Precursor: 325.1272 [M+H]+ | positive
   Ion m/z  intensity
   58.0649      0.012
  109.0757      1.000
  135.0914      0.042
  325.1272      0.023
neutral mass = 324.1198
candidate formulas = C15H15F3N4O (+0.4 ppm), C13H12N10O (+1.1 ppm), C13H20N6S2 (+2.6 ppm), C12H17ClN8O (-4.5 ppm); 27 CHNOPSFCl formulas within 5 ppm
formula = C15H15F3N4O
smiles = Cn1ncc2c1CCCN(C(=O)c1ncccc1C(F)(F)F)C2
instrument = Orbitrap ID-X
collision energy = NCE 30
